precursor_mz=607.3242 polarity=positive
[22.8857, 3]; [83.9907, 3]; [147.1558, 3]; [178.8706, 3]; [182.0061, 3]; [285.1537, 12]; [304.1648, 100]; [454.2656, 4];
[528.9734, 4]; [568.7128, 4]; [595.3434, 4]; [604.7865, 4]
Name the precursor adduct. [2M+H]+
Assigned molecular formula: C16H21N3O3
Ion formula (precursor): C32H43N6O6+
Which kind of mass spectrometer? Bruker timsTOF Pro 2
Energy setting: stepped 20/40/60 eV
CCS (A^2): 230.2
